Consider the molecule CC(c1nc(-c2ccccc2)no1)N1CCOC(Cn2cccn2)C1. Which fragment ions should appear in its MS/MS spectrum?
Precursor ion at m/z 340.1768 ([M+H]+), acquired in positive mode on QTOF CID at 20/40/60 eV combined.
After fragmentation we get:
+++, > 30 %:
194.1293 [C10H16N3O+]
++, 5–30 %:
107.0608 [C6H7N2+] 126.0918 [C7H12NO+]
+, ≤ 5 %:
80.0499 [C5H6N+] 82.0656 [C5H8N+] 125.0716 [C6H9N2O+] 340.1769 [C18H22N5O2+]
